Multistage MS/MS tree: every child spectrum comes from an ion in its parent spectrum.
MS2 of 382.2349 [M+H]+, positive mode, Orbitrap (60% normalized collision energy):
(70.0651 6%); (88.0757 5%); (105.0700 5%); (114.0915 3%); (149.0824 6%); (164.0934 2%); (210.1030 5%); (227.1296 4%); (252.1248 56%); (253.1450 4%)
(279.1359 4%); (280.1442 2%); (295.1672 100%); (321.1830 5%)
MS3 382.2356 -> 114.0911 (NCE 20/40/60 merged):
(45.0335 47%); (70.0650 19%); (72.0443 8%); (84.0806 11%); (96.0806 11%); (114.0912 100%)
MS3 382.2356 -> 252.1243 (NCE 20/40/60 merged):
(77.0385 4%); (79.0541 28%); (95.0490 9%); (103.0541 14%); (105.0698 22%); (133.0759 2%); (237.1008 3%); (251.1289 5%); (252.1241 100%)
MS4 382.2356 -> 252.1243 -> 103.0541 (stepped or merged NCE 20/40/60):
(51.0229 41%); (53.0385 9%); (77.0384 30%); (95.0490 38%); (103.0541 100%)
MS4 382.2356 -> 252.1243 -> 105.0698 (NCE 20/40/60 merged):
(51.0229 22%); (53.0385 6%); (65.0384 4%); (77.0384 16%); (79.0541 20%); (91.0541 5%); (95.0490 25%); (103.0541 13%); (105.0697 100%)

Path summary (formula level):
C20H28N7O+ -(C14H16N6)-> C6H12NO+
C20H28N7O+ -(C6H14N2O)-> C14H14N5+ -(C6H7N5)-> C8H7+
C20H28N7O+ -(C6H14N2O)-> C14H14N5+ -(C6H5N5)-> C8H9+
{"formula": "C20H27N7O", "smiles": "Cc1ccc(Nc2nc(N3CCN(CCO)CC3)nc3c2cnn3C)cc1C"}
